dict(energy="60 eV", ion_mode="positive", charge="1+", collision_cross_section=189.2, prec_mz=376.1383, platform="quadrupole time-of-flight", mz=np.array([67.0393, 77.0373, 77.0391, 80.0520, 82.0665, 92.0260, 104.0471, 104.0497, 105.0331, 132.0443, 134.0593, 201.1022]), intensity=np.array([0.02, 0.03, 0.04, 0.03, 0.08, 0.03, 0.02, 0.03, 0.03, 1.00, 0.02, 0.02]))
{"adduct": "[M+Na]+", "candidate_formulas": "C18H19N5O3 (+0.8 ppm), C15H26ClF2N3S (-3.7 ppm), C12H24ClN5O5 (+7.0 ppm), C16H29Cl2NO3 (-9.5 ppm); 53 CHNOPSFCl formulas within 10 ppm", "formula": "C18H19N5O3", "fragments": "132.0443 C8H6NO+, 82.0665 C5H8N+, 77.0391 C6H5+", "diagnostic_ions": "77.0391 = phenyl", "smiles": "c12ccccc1oc(CN1CCCC1c1nc(C(=O)NC3CC3)no1)n2"}
